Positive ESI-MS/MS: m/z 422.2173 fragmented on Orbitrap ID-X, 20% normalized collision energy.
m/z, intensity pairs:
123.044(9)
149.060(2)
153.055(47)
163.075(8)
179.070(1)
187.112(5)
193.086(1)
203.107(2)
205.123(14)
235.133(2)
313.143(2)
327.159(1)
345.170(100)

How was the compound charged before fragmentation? [M+NH4]+
Which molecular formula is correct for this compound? C22H28O7
Translate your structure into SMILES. COc1cc(CCC(CCCCc2ccc(O)c(O)c2)OC(C)=O)cc(O)c1O
